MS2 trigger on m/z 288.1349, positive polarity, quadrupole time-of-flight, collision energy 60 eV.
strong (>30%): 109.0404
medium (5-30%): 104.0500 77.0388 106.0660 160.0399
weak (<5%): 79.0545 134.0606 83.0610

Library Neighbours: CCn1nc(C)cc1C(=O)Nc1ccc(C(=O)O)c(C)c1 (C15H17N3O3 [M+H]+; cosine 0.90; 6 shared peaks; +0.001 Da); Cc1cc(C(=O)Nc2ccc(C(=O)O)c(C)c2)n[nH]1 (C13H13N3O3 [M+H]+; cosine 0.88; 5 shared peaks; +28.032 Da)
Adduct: [M+H]+
Formula: C15H17N3O3
Fragments: 160.0399 C9H6NO2+; 109.0404 C5H5N2O+; 106.0660 C7H8N+; 104.0500 C7H6N+; 79.0545 C6H7+; 77.0388 C6H5+
Diagnostic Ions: 77.0388 = phenyl
Groups: carboxylic acid, amide, benzene ring, pyrazole
Smiles: CCn1nc(C)cc1C(=O)Nc1ccc(C)cc1C(=O)O
